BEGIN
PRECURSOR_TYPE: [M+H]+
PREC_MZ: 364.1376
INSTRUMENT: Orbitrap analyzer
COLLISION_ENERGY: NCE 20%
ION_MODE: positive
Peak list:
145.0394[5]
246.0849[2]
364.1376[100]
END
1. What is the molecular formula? C17H16F3N5O
2. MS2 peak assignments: 145.0394 C8H5N2O+
3. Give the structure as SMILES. c1cn(C2CCN(C(=O)c3cnc4ccccn34)CC2)nc1C(F)(F)F
